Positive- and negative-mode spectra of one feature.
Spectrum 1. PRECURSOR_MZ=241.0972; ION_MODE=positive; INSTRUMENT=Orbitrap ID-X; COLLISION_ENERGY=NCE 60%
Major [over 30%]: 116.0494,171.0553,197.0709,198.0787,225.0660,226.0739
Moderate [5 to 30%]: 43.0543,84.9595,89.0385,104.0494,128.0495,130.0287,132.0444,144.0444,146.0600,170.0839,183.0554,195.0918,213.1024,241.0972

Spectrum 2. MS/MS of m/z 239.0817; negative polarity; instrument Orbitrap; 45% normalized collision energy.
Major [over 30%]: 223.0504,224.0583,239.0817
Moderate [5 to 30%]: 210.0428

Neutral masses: 240.0899 from 241.0972 as [M+H]+; 240.0890 from 239.0817 as [M-H]-.
Based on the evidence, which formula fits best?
C14H12N2O2
Which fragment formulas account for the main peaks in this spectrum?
from the [M-H]- precursor, 224.0583 C13H8N2O2-; 223.0504 C13H7N2O2-; 210.0428 C12H6N2O2-
Annotation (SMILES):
CC(C)c1nc2c([nH]1)C(=O)C(=O)c1ccccc1-2
